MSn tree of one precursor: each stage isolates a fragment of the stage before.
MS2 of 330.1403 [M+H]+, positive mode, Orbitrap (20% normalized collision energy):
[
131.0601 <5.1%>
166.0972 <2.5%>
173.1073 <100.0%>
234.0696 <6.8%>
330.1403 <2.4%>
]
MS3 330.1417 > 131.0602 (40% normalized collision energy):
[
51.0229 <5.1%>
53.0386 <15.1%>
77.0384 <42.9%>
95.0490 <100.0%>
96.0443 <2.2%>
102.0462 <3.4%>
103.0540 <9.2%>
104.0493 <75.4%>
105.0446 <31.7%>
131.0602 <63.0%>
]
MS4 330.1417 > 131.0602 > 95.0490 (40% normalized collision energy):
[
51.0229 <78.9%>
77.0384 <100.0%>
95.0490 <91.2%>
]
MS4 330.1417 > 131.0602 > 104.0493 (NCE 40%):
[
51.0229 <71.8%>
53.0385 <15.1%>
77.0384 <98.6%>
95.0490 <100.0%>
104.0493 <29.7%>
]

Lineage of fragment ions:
C18H18F2N3O+ -(C10H11F2NO)-> C8H7N2+ -(CHN)-> C7H6N+
Formula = C18H17F2N3O
Smiles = CC(C)n1nc(CNC(=O)c2ccc(F)c(F)c2)c2ccccc21
Name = 3,4-DIFLUORO-N-{[1-(PROPAN-2-YL)-1H-INDAZOL-3-YL]METHYL}BENZAMIDE
